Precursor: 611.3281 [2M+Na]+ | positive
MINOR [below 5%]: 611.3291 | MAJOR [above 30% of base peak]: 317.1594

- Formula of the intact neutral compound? C14H22N4O3
- Precursor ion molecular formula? C28H44N8NaO6+
- Instrument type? Bruker timsTOF Pro 2
- Which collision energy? 20 eV
- CCS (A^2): 249.2
